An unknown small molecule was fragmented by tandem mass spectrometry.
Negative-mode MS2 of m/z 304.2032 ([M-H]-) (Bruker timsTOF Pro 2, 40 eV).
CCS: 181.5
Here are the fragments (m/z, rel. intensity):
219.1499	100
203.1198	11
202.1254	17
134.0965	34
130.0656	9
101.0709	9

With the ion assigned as [M-H]-, the free molecule has mass 304.2032 + 1.0073 = 305.2105.
At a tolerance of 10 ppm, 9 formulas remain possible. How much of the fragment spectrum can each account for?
C17H27N3O2 +0.5 ppm, 100%
C10H27N9S -1.8 ppm, 95%
C12H28ClN7 +3.3 ppm, 76%
C10H24FN9O +5.5 ppm, 95%
C13H23N9 +9.3 ppm, 84%
Result: C17H27N3O2 explains the most MS/MS signal at +0.5 ppm, RDBE 6.
Product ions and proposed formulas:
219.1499 C13H19N2O-, loss of C4H7NO
203.1198 C12H15N2O-, loss of C5H11NO
134.0965 C9H12N-, loss of C8H14N2O2
101.0709 C4H9N2O-, loss of C13H17NO
Annotation: CCCNC(=O)NC(C)(C)C(=O)NCCCc1ccccc1, C17H27N3O2
